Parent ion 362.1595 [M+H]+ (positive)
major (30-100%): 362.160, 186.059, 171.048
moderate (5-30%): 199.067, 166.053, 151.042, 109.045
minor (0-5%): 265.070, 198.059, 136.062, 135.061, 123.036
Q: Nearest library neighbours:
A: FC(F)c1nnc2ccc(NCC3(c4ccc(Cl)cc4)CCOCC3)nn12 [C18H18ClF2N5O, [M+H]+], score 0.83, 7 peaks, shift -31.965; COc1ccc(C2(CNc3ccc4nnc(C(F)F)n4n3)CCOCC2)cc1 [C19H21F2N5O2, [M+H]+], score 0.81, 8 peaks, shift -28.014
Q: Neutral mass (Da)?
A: 361.1514
Q: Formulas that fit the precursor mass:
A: C18H18F3N5 (+2.2 ppm), C17H23ClF3N3 (-2.9 ppm), C9H25Cl2N9O2 (+3.9 ppm), C20H19N5O2 (-4.6 ppm), C13H21F2N7OS (+7.2 ppm); 68 CHNOPSFCl formulas within 10 ppm
Q: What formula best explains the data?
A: C18H18F3N5
Q: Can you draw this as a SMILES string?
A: Fc1ccc(C2(CNc3ccc4nnc(C(F)F)n4n3)CCCC2)cc1
Q: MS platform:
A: Bruker timsTOF Pro 2
Q: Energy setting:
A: 40 eV
Q: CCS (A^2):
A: 181.9
